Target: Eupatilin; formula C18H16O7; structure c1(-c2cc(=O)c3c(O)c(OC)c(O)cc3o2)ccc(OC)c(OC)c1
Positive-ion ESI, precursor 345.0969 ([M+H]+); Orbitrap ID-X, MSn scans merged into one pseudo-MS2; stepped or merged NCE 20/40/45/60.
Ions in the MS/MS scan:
84.021	6
91.054	8
95.013	11
112.015	9
140.010	10
162.068	8
168.005	24
169.013	65
186.016	13
314.042	7
330.074	59
345.097	100
